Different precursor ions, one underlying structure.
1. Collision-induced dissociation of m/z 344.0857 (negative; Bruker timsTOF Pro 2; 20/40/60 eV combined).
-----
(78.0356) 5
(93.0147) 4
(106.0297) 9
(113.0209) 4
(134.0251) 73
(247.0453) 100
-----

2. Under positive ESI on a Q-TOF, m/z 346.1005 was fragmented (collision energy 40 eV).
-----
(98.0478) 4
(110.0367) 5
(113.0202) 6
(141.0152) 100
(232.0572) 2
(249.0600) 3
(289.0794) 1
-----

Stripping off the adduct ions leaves 345.0930 from 344.0857 as [M-H]-; 345.0932 from 346.1005 as [M+H]+.
Q: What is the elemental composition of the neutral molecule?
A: C17H13F2N3O3
Q: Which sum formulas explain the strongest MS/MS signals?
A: from the [M-H]- precursor, 247.0453 C13H7F2NO2-; 134.0251 C7H4NO2-; 113.0209 C6H3F2-; 106.0297 C6H4NO-; 93.0147 C6H2F-
Q: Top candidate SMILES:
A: c1(F)ccc(F)cc1C(=O)Nc1ccc(OCc2nc(C)no2)cc1
Q: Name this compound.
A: 2,5-difluoro-N-{4-[(3-methyl-1,2,4-oxadiazol-5-yl)methoxy]phenyl}benzamide
